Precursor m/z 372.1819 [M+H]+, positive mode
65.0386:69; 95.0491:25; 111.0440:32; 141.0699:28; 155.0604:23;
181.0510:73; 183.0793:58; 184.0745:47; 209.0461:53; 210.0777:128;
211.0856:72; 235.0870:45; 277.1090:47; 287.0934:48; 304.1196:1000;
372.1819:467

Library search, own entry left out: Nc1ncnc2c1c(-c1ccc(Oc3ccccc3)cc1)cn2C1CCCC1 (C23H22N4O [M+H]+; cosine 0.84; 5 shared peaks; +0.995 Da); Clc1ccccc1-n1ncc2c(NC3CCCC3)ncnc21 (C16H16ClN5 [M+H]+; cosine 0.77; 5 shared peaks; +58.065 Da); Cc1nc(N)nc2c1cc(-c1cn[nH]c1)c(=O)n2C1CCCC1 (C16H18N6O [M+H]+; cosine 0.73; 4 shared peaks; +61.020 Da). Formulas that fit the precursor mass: C22H21N5O (0.0 ppm), C16H26ClF4N3 (-1.4 ppm), C19H22FN5O2 (-3.0 ppm), C16H31F2NO2S2 (-4.9 ppm); 29 CHNOPSFCl formulas within 5 ppm. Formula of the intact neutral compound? C22H21N5O. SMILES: Nc1ncnc2c1c(-c1ccc(Oc3ccccc3)cc1)nn2C1CCCC1. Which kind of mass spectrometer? Orbitrap ID-X, MSn scans merged into one pseudo-MS2. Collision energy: stepped or merged NCE 20/40/45/60.
